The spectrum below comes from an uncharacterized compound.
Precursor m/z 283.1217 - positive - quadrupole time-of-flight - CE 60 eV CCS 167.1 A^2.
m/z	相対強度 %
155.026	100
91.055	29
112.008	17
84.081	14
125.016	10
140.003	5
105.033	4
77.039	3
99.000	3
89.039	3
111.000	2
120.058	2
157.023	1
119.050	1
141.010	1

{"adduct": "[M+H]+", "neutral_mass": "282.1135", "formula": "C14H19ClN2O2", "name": "1-[2-(aminomethyl)pyrrolidin-1-yl]-2-(2-chloro-4-methoxyphenyl)ethan-1-one", "smiles": "COc1ccc(CC(=O)N2CCCC2CN)c(Cl)c1"}
